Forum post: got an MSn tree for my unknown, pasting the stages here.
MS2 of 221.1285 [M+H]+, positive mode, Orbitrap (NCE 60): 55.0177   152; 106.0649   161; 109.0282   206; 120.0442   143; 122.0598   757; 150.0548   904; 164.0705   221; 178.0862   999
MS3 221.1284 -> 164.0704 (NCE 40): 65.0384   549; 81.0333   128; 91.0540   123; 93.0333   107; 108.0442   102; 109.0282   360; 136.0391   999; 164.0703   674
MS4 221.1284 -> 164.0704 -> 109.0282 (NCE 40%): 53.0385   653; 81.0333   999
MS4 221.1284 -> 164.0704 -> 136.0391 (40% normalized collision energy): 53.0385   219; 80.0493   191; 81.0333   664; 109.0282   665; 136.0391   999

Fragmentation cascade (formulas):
C12H17N2O2+ -(C3H7N)-> C9H10NO2+ -(C3H5N)-> C6H5O2+
C12H17N2O2+ -(C3H7N)-> C9H10NO2+ -(C2H4)-> C7H6NO2+
Formula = C12H16N2O2
Class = Diazinanes / Piperazines
Smiles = c1cc2c(c(N3CCNCC3)c1)OCCO2
Name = Eltoprazine
